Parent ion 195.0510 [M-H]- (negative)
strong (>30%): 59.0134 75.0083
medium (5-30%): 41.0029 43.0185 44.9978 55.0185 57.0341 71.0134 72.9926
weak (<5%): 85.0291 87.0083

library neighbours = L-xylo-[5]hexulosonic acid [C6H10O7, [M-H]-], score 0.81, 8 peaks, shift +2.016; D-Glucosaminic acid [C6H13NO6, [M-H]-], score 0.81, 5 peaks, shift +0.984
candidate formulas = C6H12O7 (-0.1 ppm), C7H11ClF2N2 (+2.0 ppm), C7H16O2S2 (-4.6 ppm)
formula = C6H12O7
fragments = 75.0083 C2H3O3-; 72.9926 C2HO3-; 71.0134 C3H3O2-; 59.0134 C2H3O2-; 57.0341 C3H5O-
class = Organooxygen compounds / Carbohydrates and carbohydrate conjugates
np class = Carbohydrates / Saccharides
smiles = O=C(O)C(O)C(O)C(O)C(O)CO
name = gluconic acid
reported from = Escherichia coli, Arabidopsis thaliana, Vicia faba, among others
instrument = Orbitrap ID-X
collision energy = 60% (normalized)
